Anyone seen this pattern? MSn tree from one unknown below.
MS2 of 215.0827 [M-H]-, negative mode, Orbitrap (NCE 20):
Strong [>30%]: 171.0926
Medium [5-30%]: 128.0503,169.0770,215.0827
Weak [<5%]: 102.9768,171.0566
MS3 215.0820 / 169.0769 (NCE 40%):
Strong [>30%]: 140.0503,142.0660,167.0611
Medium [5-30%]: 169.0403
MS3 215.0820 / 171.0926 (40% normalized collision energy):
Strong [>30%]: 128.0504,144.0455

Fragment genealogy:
C12H11N2O2-, minus CH2O2 gives C11H9N2-
C12H11N2O2-, minus CO2 gives C11H11N2-
- What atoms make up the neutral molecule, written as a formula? C12H12N2O2
- Propose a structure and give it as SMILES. CN(C)c1cc(C(=O)O)c2ccccc2n1
